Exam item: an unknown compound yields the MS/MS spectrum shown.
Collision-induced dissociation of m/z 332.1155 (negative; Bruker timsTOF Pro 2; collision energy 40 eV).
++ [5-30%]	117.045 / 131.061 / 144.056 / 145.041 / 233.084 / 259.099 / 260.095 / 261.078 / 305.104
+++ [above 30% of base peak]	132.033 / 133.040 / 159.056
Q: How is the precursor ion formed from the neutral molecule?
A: [M-H]-
Q: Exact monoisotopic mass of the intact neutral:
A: 333.1226
Q: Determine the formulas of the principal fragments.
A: 159.056 C9H7N2O-, 145.041 C8H5N2O-, 133.040 C7H5N2O-
Q: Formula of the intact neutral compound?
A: C18H15N5O2
Q: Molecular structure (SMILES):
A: CC1C(=O)Nc2ccccc2N1C(=O)c1cc(-n2cccn2)ccn1
Q: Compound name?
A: 3-methyl-4-[4-(1H-pyrazol-1-yl)pyridine-2-carbonyl]-1,2,3,4-tetrahydroquinoxalin-2-one
